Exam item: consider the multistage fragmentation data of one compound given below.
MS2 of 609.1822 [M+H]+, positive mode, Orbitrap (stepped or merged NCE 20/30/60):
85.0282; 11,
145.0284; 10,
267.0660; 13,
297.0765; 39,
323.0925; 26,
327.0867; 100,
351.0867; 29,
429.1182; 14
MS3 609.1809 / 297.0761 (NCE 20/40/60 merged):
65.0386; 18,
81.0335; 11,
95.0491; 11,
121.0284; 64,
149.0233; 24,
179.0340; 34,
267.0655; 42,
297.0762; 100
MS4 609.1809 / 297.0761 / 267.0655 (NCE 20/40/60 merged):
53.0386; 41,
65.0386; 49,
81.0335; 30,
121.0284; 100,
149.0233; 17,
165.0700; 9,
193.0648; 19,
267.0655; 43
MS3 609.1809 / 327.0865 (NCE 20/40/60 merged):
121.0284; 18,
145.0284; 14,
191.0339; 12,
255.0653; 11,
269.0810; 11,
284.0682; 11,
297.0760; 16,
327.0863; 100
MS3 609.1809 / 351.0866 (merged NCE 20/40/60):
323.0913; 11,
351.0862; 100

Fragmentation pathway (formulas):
C28H33O15+, minus C11H20O10 gives C17H13O5+, minus CH2O gives C16H11O4+
C28H33O15+, minus C10H18O9 gives C18H15O6+
C28H33O15+, minus C8H18O9 gives C20H15O6+
1. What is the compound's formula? C28H32O15
2. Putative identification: Spinosin
3. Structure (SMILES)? COc1cc2oc(-c3ccc(O)cc3)cc(=O)c2c(O)c1C1OC(CO)C(O)C(O)C1OC1OC(CO)C(O)C(O)C1O
4. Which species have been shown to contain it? Ziziphus jujuba, Ziziphus spina-christi
